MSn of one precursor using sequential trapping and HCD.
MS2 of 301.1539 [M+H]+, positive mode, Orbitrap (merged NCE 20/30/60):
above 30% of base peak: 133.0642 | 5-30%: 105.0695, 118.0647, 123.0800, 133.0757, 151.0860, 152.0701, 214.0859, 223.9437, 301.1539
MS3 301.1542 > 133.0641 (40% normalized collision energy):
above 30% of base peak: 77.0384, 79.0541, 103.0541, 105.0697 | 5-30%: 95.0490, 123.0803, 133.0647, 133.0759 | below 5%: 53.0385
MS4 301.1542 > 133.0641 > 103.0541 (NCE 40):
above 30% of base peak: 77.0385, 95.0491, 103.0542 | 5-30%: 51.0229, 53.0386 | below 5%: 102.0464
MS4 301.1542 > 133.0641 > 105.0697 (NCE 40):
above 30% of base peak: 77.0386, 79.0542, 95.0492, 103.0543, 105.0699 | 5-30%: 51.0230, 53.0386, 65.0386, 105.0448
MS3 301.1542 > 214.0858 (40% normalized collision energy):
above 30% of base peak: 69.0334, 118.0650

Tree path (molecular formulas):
C17H21N2O3+ -(C8H12N2O2)-> C9H9O+ -(CH2O)-> C8H7+
C17H21N2O3+ -(C8H12N2O2)-> C9H9O+ -(CO)-> C8H9+
C17H21N2O3+ -(C4H9NO)-> C13H12NO2+
1. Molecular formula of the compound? C17H20N2O3
2. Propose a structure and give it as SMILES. Cc1ccc(C(=O)NCCCNC(=O)c2ccco2)cc1C
